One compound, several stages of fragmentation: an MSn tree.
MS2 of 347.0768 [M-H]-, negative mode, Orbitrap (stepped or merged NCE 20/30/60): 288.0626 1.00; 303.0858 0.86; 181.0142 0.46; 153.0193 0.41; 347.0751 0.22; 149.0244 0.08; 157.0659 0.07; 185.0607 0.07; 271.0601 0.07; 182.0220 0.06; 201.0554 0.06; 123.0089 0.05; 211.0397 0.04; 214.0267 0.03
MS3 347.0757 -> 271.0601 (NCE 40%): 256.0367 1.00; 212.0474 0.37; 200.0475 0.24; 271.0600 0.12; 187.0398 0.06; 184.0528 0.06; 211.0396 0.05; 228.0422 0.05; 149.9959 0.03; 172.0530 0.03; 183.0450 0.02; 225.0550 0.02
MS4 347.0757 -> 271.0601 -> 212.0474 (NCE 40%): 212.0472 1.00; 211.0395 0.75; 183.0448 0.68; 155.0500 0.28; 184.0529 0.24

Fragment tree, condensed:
C17H15O8- -(C2H4O3)-> C15H11O5- -(C2H3O2)-> C13H8O3-
Question: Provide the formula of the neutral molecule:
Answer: C17H16O8
Question: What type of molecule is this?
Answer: Diphenylethers
Question: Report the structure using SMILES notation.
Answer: Oc1cc(OC)cc(C(=O)OC)c1Oc1cc(C)cc(O)c1C(=O)O
